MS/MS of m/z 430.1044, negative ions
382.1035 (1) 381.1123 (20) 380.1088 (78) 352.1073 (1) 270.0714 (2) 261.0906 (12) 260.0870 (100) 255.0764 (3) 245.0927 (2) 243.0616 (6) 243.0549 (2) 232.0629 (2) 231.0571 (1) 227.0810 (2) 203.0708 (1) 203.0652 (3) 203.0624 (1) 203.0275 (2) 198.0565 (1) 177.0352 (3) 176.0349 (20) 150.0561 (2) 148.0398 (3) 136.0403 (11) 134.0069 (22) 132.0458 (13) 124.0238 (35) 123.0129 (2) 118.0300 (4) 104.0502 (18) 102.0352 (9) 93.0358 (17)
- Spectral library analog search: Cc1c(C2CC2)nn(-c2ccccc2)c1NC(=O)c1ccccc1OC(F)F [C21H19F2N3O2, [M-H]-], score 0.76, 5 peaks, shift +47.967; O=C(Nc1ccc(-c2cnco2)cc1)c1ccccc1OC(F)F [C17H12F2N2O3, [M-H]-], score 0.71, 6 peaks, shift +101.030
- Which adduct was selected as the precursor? [M-H]-
- What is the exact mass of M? 431.1115
- Deduce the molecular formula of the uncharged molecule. C21H19F2N3O3S
- Count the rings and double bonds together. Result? 13
- Which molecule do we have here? N-{2-[2-(1,3-benzothiazol-2-yl)pyrrolidin-1-yl]-2-oxoethyl}-2-(difluoromethoxy)benzamide
- Structure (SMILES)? O=C(NCC(=O)N1CCCC1c1nc2ccccc2s1)c1ccccc1OC(F)F
- Instrument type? Bruker timsTOF Pro 2
- Collision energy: 40 eV
- CCS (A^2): 197.9
